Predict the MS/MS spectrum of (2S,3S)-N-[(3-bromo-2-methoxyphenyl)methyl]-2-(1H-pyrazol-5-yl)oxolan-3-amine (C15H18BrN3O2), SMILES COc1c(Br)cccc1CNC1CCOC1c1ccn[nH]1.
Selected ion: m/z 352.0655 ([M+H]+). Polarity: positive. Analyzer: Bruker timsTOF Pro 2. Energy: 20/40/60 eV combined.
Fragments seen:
(90.0468;29) [C7H6+]
(92.0624;24) [C7H8+]
(137.0716;24) [C7H9N2O+]
(168.9655;79) [C7H6Br+]
(170.9813;21) [C7H8Br+]
(198.9760;100) [C8H8BrO+]
(334.0549;23) [C15H17BrN3O+]
(352.0653;71) [C15H19BrN3O2+]
CCS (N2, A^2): 170.9
